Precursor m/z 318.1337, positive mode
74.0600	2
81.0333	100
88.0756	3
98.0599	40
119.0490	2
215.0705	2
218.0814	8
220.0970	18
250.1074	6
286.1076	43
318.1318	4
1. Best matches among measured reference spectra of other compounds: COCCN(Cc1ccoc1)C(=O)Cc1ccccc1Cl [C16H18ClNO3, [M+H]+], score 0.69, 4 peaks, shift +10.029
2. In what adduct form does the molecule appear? [M+H]+
3. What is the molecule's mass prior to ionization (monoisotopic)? 317.1263
4. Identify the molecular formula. C17H19NO5
5. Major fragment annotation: 286.1076 C16H16NO4+, 250.1074 C13H16NO4+, 220.0970 C12H14NO3+, 218.0814 C12H12NO3+, 98.0599 C5H8NO+, 88.0756 C4H10NO+, 81.0333 C5H5O+
6. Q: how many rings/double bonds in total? 9
7. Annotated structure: COCCN(Cc1ccoc1)C(=O)C1COc2ccccc2O1
8. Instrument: Orbitrap ID-X
9. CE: NCE 20
